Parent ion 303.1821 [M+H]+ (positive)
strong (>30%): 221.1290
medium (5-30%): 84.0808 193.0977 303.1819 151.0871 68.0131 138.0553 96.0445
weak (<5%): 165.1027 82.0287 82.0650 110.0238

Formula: C16H22N4O2
Smiles: CCc1noc(C)c1C(=O)N1CCCC1Cn1cc(C)cn1
Instrument: Bruker timsTOF Pro 2
Collision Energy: 20/40/60 eV combined
Ccs: 173.4
